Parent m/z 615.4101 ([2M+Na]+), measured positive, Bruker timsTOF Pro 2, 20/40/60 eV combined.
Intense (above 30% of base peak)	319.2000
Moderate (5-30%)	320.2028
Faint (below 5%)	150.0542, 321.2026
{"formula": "C16H28N2O3", "fragments": "319.2000 C16H28N2NaO3+", "smiles": "CC(C)N(C(=O)CN1CCC(C(=O)O)C1)C1CCCCC1"}
